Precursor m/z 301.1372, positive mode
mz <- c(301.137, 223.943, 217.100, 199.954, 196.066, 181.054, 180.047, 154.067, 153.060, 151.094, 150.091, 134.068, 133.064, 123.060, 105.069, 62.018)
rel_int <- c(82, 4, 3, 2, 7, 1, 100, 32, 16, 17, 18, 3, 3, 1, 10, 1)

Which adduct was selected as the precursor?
[M+H]+
Candidate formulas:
C17H20N2OS (+1.0 ppm), C16H22ClFO2 (+2.3 ppm), C15H22FO3P (+2.9 ppm); 16 CHNOPSFCl formulas within 5 ppm
Deduce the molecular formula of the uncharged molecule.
C17H20N2OS
Tentative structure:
Cc1ccc(CNC(=O)c2cc3c(s2)N(C)CCC3)cc1
What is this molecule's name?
7-METHYL-N-[(4-METHYLPHENYL)METHYL]-4H,5H,6H,7H-THIENO[2,3-B]PYRIDINE-2-CARBOXAMIDE
MS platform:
Orbitrap ID-X
CE:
NCE 20%
